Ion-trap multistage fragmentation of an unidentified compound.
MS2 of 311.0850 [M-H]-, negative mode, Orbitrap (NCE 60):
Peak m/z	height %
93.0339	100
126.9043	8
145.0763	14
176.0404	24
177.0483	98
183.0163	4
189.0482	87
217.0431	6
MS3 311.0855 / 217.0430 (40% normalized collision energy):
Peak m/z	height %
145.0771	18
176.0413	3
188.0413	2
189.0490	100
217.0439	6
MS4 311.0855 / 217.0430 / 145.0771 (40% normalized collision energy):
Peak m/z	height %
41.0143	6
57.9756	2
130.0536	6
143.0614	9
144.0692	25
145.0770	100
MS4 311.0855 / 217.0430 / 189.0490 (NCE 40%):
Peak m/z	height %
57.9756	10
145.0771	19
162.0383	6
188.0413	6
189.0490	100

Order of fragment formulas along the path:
C17H15N2O2S-, minus C6H6O gives C11H9N2OS-, minus C2OS gives C9H9N2-
C17H15N2O2S-, minus C6H6O gives C11H9N2OS-, minus CO gives C10H9N2S-
Formula	C17H16N2O2S
Smiles	Cc1cc2nc(SCC(=O)c3ccc(O)cc3)[nH]c2cc1C
